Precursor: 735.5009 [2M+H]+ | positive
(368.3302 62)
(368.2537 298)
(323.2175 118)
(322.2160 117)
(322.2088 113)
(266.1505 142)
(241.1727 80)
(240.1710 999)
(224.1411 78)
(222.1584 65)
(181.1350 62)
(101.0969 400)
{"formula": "C19H33N3O4", "smiles": "O(CC)C(CCC)C(=O)N1CCC(C2NC(=O)CCC2NC(C)=O)CC1", "instrument": "Bruker timsTOF Pro 2", "collision_energy": "60 eV", "ccs": "272.3"}
